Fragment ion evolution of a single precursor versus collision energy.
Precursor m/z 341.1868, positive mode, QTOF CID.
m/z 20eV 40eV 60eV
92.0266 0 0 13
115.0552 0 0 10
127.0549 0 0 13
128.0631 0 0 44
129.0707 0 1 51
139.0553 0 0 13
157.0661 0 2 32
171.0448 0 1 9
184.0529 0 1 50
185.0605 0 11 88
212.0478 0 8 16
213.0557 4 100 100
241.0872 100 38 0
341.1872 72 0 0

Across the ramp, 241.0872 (C15H13O3+) is the base peak at the low end and 213.0557 (C13H9O3+) at the high end.
Adduct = [M+H]+
Fragments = 241.0872 C15H13O3+; 213.0557 C13H9O3+; 185.0605 C12H9O2+; 184.0529 C12H8O2+; 157.0661 C11H9O+; 139.0553 C11H7+; 92.0266 C6H4O+
Formula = C20H24N2O3
Smiles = c1(Oc2ccccc2C(=O)N2CCC(CN)C2)ccccc1OCC
